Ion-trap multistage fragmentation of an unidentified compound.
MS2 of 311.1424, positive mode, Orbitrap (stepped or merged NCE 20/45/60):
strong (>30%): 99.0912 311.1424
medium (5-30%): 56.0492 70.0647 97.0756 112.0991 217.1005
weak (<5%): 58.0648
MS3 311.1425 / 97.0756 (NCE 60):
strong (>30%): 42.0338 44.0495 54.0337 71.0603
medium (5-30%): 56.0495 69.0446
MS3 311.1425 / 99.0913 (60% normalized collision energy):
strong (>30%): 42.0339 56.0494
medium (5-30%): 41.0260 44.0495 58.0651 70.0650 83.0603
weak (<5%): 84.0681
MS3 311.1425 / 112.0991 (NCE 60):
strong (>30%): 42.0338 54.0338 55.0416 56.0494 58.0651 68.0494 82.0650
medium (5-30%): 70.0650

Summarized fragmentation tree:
C15H23N2O3S+, minus C10H14O3S gives C5H9N2+
C15H23N2O3S+, minus C10H12O3S gives C5H11N2+
C15H23N2O3S+, minus C9H11O3S gives C6H12N2+
Adduct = [M+H]+
Formula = C15H22N2O3S
Smiles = N1(S(=O)(=O)C2CC2)CCN(CCOc2ccccc2)CC1
Name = 1-(cyclopropanesulfonyl)-4-(2-phenoxyethyl)piperazine
